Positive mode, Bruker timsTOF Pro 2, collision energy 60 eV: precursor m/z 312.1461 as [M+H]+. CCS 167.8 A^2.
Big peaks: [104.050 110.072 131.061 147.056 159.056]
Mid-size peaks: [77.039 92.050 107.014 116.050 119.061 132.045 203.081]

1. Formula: C16H17N5O2
2. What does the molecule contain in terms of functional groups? aniline nitrogen, benzene ring, pyrazole
3. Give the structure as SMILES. Cn1ccc(NCc2c[nH]nc2-c2ccc3c(c2)OCCO3)n1
